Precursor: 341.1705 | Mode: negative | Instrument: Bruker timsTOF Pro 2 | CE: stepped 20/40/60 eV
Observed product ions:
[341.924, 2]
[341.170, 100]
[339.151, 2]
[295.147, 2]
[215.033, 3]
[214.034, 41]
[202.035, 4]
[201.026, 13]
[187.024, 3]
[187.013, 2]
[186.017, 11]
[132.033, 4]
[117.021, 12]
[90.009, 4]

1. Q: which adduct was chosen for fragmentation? [M-H]-
2. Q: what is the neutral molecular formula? C15H21F3N6
3. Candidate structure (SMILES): CCC1CCCCN1CCNc1nc(C(F)(F)F)nc2[nH]cnc12
